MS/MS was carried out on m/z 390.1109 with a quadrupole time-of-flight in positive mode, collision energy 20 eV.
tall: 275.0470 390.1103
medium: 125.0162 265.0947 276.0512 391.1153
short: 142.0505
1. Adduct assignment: [M+H]+
2. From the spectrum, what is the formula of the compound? C20H20ClNO5
3. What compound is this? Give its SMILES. COc1cc(C(=O)N2CCC(C(=O)O)C2)ccc1OCc1ccc(Cl)cc1
